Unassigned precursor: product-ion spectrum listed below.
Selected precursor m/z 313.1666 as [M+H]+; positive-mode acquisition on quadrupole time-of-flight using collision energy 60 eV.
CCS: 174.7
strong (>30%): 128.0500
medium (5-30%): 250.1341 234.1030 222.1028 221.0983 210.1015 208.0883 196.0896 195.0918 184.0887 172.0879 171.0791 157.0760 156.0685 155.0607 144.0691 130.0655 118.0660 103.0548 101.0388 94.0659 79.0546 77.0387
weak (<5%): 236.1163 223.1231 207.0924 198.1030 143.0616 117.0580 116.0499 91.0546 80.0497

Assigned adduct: [M+H]+. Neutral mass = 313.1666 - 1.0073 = 312.1593 Da.
31 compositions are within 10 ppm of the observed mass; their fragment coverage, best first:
C17H20N4O2 +2.2 ppm, 94%
C10H17FN10O +7.2 ppm, 90%
C12H18F2N8 -9.4 ppm, 88%
C8H22FN8O2P +1.9 ppm, 76%
C10H20N10S 0.0 ppm, 64%
C10H17FN10O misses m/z 250.1341; C17H20N4O2 gets it as C16H16N3+.
The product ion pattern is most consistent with C17H20N4O2 (mass error +2.2 ppm, RDBE 10).
Annotated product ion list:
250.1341 C16H16N3+, loss of CH5NO2
234.1030 C15H12N3+, loss of C2H9NO2
222.1028 C14H12N3+, loss of C3H9NO2
208.0883 C13H10N3+, loss of C4H11NO2
184.0887 C11H10N3+, loss of C6H11NO2
157.0760 C10H9N2+, loss of C7H12N2O2
77.0387 C6H5+, loss of C11H16N4O2; phenyl
Fragment-to-structure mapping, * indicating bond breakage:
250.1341 *CC1(*)CCCN(c2cnc(-c3ccccc3)cn2)C1
234.1030 *C1(*)CCCN(c2cnc(-c3ccccc3)cn2)C1
222.1028 *CCCN(C*)c1cnc(-c2ccccc2)cn1
157.0760 *c1cnc(-c2ccccc2)cn1
What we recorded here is 2-[3-hydroxy-1-(5-phenylpyrazin-2-yl)piperidin-3-yl]acetamide, with formula C17H20N4O2 and SMILES NC(=O)CC1(O)CCCN(c2cnc(-c3ccccc3)cn2)C1.
